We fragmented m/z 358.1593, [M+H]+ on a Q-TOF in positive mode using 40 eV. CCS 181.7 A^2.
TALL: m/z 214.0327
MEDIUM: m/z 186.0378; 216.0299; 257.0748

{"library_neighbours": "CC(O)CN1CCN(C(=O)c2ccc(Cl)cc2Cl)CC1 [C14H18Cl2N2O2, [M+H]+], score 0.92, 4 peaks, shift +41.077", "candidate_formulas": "C14H18F3N7O (-1.3 ppm), C19H23N3O2S (+2.6 ppm), C13H25F2N3O4S (-3.8 ppm), C12H20FN9OS (+6.9 ppm), C11H22ClF2N7O2 (+8.0 ppm); 65 CHNOPSFCl formulas within 10 ppm", "formula": "C19H23N3O2S", "fragments": "257.0748 C14H13N2OS+, 214.0327 C12H8NOS+, 186.0378 C11H8NS+", "smiles": "CC(NC(=O)c1ccc(Sc2ccccn2)cc1)C(=O)NC(C)(C)C", "name": "N-tert-butyl-2-{[4-(pyridin-2-ylsulfanyl)phenyl]formamido}propanamide"}
